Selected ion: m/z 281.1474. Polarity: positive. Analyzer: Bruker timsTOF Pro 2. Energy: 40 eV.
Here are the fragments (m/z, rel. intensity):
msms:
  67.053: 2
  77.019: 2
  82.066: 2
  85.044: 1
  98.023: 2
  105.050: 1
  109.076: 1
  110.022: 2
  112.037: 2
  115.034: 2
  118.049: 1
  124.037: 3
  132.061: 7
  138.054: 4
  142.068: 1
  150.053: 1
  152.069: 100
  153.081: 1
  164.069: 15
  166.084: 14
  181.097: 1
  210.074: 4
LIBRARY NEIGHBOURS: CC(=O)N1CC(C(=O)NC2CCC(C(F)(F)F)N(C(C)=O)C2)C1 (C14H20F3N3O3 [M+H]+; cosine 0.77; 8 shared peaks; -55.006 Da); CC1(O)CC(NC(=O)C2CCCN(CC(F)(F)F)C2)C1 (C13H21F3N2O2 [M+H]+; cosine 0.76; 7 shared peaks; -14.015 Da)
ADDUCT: [M+H]+
CANDIDATE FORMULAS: C12H19F3N2O2 (+0.9 ppm), C17H22ClF (+2.6 ppm), C15H18F2N2O (+5.0 ppm); 18 CHNOPSFCl formulas within 10 ppm
FORMULA: C12H19F3N2O2
FRAGMENTS: 166.084 C7H11F3N+; 164.069 C7H9F3N+; 152.069 C6H9F3N+
SMILES: FC(F)(F)C1CCC(N)CN1C(=O)COCC1CC1
